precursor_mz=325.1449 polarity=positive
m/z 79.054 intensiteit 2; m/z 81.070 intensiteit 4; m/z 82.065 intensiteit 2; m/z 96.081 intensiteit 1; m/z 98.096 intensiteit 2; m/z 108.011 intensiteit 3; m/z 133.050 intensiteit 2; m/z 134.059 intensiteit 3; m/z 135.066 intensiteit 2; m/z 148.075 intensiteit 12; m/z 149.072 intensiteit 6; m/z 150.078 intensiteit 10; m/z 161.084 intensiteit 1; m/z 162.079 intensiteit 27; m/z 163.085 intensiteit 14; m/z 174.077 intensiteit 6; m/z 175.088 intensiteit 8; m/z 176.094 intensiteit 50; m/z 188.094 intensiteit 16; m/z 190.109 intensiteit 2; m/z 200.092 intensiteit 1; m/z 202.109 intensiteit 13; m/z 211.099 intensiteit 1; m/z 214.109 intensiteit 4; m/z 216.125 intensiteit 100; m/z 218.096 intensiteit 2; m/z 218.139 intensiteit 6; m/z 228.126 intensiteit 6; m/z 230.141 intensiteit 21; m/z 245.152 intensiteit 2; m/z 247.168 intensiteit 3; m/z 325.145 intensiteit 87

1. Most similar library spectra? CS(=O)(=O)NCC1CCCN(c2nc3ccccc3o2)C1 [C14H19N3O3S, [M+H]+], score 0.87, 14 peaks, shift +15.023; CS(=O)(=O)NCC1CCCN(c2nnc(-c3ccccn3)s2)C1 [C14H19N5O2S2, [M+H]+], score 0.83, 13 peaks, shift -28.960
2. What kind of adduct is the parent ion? [M+H]+
3. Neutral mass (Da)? 324.1368
4. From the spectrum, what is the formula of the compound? C13H20N6O2S
5. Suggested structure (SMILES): Cn1ncc2c(N3CCCC(CNS(C)(=O)=O)C3)ncnc21
6. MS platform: Bruker timsTOF Pro 2
7. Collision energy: 40 eV
8. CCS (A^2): 169.7
